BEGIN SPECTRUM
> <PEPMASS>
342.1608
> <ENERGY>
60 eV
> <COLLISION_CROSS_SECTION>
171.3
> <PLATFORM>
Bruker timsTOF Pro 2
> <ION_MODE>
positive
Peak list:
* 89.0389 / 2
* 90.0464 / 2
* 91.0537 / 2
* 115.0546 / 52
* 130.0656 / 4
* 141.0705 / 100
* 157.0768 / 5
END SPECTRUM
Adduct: [M+H]+
Formula: C22H19N3O
Smiles: c12ccccc1ccc(CNC(=O)Cc1ccc(-n3cccn3)cc1)c2
